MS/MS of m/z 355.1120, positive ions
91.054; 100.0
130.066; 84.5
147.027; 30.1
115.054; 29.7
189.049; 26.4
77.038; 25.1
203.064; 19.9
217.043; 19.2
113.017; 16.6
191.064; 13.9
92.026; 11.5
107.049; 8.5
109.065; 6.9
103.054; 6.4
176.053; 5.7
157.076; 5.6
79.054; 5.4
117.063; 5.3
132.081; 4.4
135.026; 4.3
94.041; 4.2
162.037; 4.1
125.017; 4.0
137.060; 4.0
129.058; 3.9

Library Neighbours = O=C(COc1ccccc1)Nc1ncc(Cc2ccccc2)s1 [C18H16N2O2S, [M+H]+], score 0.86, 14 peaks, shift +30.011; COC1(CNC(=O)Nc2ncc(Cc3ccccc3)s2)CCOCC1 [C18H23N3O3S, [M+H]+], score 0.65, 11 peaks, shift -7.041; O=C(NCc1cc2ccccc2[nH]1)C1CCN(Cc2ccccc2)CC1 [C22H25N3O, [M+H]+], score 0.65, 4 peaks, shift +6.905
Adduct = [M+H]+
Neutral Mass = 354.1038
Candidate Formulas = C14H13F3N6O2 (-1.4 ppm), C19H18N2O3S (+2.6 ppm), C13H20F2N2O5S (-3.9 ppm), C15H18N2O8 (-4.5 ppm); 108 CHNOPSFCl formulas within 10 ppm
Formula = C19H18N2O3S
Fragments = 217.043 C11H9N2OS+, 203.064 C11H11N2S+, 189.049 C10H9N2S+, 91.054 C7H7+, 77.038 C6H5+
Smiles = COc1ccc(OCC(=O)Nc2ncc(Cc3ccccc3)s2)cc1
Instrument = Bruker timsTOF Pro 2
Collision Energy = 60 eV
Ccs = 191.3
